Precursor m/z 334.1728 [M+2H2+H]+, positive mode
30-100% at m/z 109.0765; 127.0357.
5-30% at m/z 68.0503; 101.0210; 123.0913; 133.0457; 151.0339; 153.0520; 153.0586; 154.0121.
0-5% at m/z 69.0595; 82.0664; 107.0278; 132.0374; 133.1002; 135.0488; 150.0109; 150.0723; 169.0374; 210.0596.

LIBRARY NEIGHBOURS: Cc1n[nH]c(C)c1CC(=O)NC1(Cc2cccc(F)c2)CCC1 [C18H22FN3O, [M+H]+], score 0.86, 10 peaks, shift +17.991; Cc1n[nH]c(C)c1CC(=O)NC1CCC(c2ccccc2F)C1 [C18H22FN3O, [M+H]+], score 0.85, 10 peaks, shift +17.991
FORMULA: C15H18F3N3O2
FRAGMENTS: 123.0913 C7H11N2+, 109.0765 C6H9N2+, 82.0664 C5H8N+, 68.0503 C4H6N+
SMILES: CN1CCC2OCCN(C(=O)c3ncccc3C(F)(F)F)C2C1
INSTRUMENT: Bruker timsTOF Pro 2
COLLISION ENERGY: 60 eV
CCS: 182.7
